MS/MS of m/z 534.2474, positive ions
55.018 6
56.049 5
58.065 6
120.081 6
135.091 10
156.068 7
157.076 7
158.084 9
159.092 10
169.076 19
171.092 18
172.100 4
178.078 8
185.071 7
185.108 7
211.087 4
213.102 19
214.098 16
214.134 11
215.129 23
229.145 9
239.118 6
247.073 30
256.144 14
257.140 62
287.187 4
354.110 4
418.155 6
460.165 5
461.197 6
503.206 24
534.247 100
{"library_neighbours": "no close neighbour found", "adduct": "[M+H]+", "neutral_mass": "533.2402", "candidate_formulas": "C30H30F3N5O (-0.2 ppm), C33H29F2N5 (+1.9 ppm), C25H41Cl2N3O5 (-4.1 ppm), C17H37F2N9O4S2 (+4.4 ppm); 135 CHNOPSFCl formulas within 5 ppm", "formula": "C30H30F3N5O", "fragments": "503.206 C29H26F3N4O+; 257.140 C14H17N4O+; 215.129 C12H15N4+", "neutral_losses": "CH5N (methylamine) to 503.206", "rdbe": "17", "smiles": "CNC(=O)CCc1cc(-c2ccc(-c3ccc(C(F)(F)F)cc3)cc2)nn1-c1ccc(N2CCNCC2)cc1", "name": "ILK-IN-2", "instrument": "Orbitrap ID-X", "collision_energy": "stepped or merged NCE 20/45/60"}
